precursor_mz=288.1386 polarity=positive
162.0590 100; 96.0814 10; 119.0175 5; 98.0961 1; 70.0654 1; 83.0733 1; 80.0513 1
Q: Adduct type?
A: [M+H]+
Q: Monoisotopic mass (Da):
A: 287.1304
Q: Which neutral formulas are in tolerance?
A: C17H18FNO2 (-2.9 ppm), C12H21N3O3S (+3.3 ppm), C12H21F4NS (-6.1 ppm), C12H24ClF2NS (+9.5 ppm); 26 CHNOPSFCl formulas within 10 ppm
Q: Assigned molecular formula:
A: C12H21N3O3S
Q: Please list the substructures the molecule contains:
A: sulfone; tertiary amine
Q: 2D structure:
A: CN(Cc1nc(C(C)(C)C)no1)C1CCS(=O)(=O)C1
Q: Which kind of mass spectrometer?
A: Bruker timsTOF Pro 2
Q: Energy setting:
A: 60 eV
